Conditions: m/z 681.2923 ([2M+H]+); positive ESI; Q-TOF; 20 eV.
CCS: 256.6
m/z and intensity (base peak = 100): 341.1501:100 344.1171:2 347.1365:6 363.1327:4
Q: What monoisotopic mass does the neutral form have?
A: 340.1423
Q: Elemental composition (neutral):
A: C19H20N2O4
